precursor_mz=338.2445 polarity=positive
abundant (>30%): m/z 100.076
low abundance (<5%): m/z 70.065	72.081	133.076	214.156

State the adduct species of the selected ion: [M+H]+. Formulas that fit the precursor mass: C18H31N3O3 (+2.0 ppm), C16H36NO4P (-2.9 ppm), C15H35N3O3S (-8.0 ppm); 17 CHNOPSFCl formulas within 10 ppm. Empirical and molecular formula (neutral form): C18H31N3O3. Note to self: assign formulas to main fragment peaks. 214.156 C10H20N3O2+, 100.076 C5H10NO+. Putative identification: 1-{4-[2-methyl-2-(propan-2-yl)cyclopropanecarbonyl]piperazin-1-yl}-2-(morpholin-4-yl)ethan-1-one. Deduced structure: CC(C)C1(C)CC1C(=O)N1CCN(C(=O)CN2CCOCC2)CC1. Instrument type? Bruker timsTOF Pro 2. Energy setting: 40 eV. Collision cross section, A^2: 181.4.
